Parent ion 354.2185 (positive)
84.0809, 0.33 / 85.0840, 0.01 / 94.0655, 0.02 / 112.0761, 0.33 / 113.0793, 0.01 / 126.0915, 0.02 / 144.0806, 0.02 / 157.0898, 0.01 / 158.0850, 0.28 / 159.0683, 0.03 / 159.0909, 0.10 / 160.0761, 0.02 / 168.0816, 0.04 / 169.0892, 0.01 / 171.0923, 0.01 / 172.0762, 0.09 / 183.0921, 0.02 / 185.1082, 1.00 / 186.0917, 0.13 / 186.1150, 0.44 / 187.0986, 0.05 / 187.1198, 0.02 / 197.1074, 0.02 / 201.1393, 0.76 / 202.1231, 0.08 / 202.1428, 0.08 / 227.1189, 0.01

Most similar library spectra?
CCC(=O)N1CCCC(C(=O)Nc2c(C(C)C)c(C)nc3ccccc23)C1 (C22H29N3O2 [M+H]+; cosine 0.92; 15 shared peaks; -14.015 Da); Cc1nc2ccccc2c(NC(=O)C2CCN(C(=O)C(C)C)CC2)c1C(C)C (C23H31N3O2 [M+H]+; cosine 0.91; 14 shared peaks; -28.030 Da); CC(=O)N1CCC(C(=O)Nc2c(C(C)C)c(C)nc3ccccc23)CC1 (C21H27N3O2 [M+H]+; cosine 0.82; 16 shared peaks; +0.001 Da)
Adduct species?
[M+H]+
Write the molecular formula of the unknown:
C21H27N3O2
Groups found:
amide, benzene ring, pyridine, piperidine
Report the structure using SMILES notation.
CC(=O)N1CCCC(C(=O)Nc2c(C(C)C)c(C)nc3ccccc23)C1
MS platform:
Bruker timsTOF Pro 2
Energy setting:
60 eV
CCS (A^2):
184.6
